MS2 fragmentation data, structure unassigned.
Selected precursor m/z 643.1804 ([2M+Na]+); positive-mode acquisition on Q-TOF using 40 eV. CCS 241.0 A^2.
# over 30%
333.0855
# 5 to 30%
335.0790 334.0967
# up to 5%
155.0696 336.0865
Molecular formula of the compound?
C15H16F2N2OS
Substructure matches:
amide; benzene ring; thiazole; aryl fluoride
Structure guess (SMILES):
CC(C)(C)c1nc(CNC(=O)c2c(F)cccc2F)cs1
Give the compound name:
N-[(2-tert-butyl-1,3-thiazol-4-yl)methyl]-2,6-difluorobenzamide
